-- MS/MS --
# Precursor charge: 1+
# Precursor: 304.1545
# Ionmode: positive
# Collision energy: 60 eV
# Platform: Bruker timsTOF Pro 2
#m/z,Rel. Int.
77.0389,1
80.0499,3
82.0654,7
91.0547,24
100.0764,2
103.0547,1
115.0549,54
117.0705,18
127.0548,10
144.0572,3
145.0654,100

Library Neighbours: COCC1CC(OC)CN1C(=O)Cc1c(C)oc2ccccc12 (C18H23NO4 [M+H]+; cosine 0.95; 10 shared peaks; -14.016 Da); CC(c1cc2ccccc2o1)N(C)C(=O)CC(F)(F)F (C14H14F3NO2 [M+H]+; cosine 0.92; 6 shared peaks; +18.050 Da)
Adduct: [M+H]+
Formula: C17H21NO4
Fragments: 145.0654 C10H9O+, 115.0549 C9H7+, 91.0547 C7H7+
Smiles: COC1CC(CO)N(C(=O)Cc2c(C)oc3ccccc23)C1
Name: 1-[(2S,4S)-2-(hydroxymethyl)-4-methoxypyrrolidin-1-yl]-2-(2-methyl-1-benzofuran-3-yl)ethan-1-one
